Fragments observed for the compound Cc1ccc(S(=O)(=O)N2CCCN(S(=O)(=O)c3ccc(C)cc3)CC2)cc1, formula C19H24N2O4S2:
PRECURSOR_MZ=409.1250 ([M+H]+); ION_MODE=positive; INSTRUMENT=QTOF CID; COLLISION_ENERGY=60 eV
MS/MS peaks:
65.039/4.4 = C5H5+
69.045/2.3
70.065/7.3 = C4H8N+
91.054/100.0 = C7H7+
98.084/13.7 = C5H10N2+
155.017/4.1 = C7H7O2S+
